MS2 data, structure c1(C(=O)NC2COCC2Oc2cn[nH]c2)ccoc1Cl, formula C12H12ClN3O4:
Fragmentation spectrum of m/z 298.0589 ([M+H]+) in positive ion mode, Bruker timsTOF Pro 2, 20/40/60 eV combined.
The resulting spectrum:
30-100%:
128.9747 [C5H2ClO2+]
5-30%:
72.9851 [C3H2Cl+],86.9642,107.0614,135.0563,146.0014 [C5H5ClNO2+],198.0323 [C9H9ClNO2+],280.0486 [C12H11ClN3O3+],298.0592 [C12H13ClN3O4+]
0-5%:
100.9800 [C4H2ClO+],153.0667 [C7H9N2O2+],254.0342 [C10H9ClN3O3+]
Ion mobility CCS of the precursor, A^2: 157.1
